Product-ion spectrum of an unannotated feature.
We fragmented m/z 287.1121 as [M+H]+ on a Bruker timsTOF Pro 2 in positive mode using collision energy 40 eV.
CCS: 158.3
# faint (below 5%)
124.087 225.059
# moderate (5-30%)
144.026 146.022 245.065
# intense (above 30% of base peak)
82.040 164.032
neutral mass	286.1041
precursor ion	C12H14F3N4O+
fragments	245.065 C9H8F3N4O+, 225.059 C9H7F2N4O+, 164.032 C6H5F3NO+, 146.022 C6H3F3N+, 144.026 C6H4F2NO+, 124.087 C6H10N3+, 82.040 C3H4N3+
neutral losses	C3H6 (propene) to 245.065
formula	C12H13F3N4O
rdbe	7
groups	pyridine; trifluoromethyl
smiles	FC(F)(F)c1ccc(=O)n(Cc2ncnn2C(C)C)c1
